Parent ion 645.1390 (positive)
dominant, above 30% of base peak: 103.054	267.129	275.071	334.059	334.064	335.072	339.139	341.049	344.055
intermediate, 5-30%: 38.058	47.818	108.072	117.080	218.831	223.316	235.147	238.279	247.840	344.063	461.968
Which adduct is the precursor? [2M+Na]+. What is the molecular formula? C13H14FN3O3S. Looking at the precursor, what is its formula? C26H28F2N6NaO6S2+. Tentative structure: O=S(=O)(Nc1cc(F)ccc1OCC1CC1)c1cn[nH]c1. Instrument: Bruker timsTOF Pro 2. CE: 60 eV. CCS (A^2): 238.1.
